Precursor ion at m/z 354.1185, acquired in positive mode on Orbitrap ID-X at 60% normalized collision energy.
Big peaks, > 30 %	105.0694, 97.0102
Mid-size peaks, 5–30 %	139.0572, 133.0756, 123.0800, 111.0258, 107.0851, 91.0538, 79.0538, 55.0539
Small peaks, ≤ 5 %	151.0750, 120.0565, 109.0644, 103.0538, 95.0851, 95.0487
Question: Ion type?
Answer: [M+H]+
Question: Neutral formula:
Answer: C17H23NO3S2
Question: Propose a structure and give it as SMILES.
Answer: COc1cc(C)c(C)cc1S(=O)(=O)NCC(C)(C)c1ccsc1
